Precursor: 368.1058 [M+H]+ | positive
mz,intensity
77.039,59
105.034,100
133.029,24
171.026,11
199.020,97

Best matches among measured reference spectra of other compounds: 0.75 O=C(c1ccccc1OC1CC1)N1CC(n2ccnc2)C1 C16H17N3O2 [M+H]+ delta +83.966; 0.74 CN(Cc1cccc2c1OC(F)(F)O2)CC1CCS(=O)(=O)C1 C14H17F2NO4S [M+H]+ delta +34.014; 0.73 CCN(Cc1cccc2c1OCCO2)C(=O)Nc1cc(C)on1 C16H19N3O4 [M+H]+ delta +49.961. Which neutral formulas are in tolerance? C15H21F3NO2PS (+0.7 ppm), C16H15F2N3O5 (+1.5 ppm), C15H20ClF2NO5 (-3.5 ppm); 120 CHNOPSFCl formulas within 10 ppm. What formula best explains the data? C16H15F2N3O5. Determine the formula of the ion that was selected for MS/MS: C16H16F2N3O5+. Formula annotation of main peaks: 199.020 C9H5F2O3+; 171.026 C8H5F2O2+; 133.029 C8H5O2+; 105.034 C7H5O+; 77.039 C6H5+. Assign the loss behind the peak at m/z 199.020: C7H11N3O2. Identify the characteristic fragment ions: 105.034 = benzoyl, 77.039 = phenyl. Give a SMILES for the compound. Cc1noc(C2COCCN2C(=O)c2ccc3c(c2C)OC(F)(F)O3)n1. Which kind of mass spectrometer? Bruker timsTOF Pro 2. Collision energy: 60 eV. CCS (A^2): 180.8.
